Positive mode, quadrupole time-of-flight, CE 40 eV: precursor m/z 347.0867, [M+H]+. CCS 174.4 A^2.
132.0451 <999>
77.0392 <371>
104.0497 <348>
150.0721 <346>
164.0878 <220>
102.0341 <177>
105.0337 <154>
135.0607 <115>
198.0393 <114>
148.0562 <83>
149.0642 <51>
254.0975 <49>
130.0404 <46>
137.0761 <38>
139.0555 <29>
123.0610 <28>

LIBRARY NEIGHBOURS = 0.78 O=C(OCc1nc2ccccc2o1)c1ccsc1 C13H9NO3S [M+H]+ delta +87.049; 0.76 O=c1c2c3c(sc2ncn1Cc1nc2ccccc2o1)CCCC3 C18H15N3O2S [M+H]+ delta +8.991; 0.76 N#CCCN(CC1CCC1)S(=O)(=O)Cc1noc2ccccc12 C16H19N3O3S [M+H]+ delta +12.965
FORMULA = C17H15FN2O3S
SMILES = O=S(=O)(Cc1noc2ccccc12)N1CCc2cc(F)ccc2C1
